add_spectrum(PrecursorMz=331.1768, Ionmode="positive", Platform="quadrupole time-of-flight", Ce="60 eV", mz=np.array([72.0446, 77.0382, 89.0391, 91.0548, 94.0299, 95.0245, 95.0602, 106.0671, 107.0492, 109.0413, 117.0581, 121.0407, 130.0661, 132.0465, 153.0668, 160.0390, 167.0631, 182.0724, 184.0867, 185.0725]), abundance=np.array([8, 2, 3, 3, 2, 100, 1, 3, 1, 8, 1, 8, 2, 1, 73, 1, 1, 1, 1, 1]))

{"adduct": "[M+H]+", "precursor_ion": "C17H23N4O3+", "fragments": "153.0668 C7H9N2O2+, 109.0413 C5H5N2O+, 95.0245 C4H3N2O+", "diagnostic_ions": "77.0382 = phenyl", "formula": "C17H22N4O3", "rdbe": "9", "smiles": "COCCn1cc(C(=O)Nc2cc(C(=O)N(C)C)ccc2C)cn1"}
